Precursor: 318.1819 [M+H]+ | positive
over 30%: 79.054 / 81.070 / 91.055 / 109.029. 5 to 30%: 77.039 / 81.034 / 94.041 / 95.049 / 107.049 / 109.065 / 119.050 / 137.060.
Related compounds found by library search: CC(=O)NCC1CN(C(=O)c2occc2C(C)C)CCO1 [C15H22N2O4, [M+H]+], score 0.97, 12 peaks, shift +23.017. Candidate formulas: C17H23N3O3 (+2.2 ppm), C11H24N7O2P (+5.4 ppm), C15H22F3N3O (+9.9 ppm); 22 CHNOPSFCl formulas within 10 ppm. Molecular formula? C17H23N3O3. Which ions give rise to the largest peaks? 91.055 C7H7+, 81.070 C6H9+, 79.054 C6H7+. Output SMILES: CC(C)c1ccoc1C(=O)NC(c1nc(C2CC2)no1)C(C)C. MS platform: Bruker timsTOF Pro 2. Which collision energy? 60 eV. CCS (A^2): 177.6.
